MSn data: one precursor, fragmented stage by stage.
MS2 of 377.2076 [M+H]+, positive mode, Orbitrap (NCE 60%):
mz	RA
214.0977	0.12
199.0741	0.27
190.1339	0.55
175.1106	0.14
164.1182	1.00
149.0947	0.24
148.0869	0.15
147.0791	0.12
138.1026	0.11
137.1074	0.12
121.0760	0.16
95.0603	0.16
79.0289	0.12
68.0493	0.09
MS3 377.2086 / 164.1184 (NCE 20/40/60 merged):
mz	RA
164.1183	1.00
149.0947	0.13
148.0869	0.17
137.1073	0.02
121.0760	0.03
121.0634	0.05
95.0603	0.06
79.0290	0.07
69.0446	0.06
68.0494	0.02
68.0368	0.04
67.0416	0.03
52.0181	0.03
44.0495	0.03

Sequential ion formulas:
C21H25N6O+, minus C12H11N3O gives C9H14N3+
{"formula": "C21H24N6O", "smiles": "c1ccccc1-c1n[nH]c(=O)cc1N1CCN(c2ccnc(C(C)C)n2)CC1"}
